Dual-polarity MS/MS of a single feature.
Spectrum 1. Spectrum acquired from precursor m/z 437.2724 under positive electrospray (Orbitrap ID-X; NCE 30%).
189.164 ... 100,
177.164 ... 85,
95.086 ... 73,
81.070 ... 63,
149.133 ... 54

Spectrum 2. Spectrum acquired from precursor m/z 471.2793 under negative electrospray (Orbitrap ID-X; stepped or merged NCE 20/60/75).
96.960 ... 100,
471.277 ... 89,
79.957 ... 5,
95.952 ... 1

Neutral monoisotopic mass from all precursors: 472.2863 from 437.2724 as [M+H-2H2O]+; 472.2866 from 471.2793 as [M-H]-.
Formula: C25H44O6S
Fragments: from the [M+H-2H2O]+ precursor, 189.164 C14H21+; 177.164 C13H21+; 149.133 C11H17+; 95.086 C7H11+; 81.070 C6H9+
Smiles: CCC1C(O)C2C3CCC(C(C)CCOS(=O)(=O)O)C3(C)CCC2C2(C)CCC(O)CC12
